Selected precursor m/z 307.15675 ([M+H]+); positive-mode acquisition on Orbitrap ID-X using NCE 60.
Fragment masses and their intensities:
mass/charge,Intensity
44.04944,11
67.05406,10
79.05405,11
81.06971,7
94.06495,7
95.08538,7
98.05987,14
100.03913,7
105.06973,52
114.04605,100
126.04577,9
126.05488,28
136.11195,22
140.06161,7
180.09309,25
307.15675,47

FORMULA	C15H19FN4O2
SMILES	CN1CC2(CC3CCC(C2)N3c2ncncc2F)OCC1=O
